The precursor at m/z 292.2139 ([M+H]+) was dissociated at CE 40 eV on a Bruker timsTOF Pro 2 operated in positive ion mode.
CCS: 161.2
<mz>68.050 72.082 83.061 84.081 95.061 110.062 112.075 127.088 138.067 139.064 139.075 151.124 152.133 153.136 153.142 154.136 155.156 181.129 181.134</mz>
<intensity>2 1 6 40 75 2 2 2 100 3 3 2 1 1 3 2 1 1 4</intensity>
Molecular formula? C15H25N5O
Functional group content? tertiary amine, urea, piperidine, pyrrolidine, imidazole
Any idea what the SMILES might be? c1ncn(C)c1CNC(=O)N1CCCC(N2CCCC2)C1
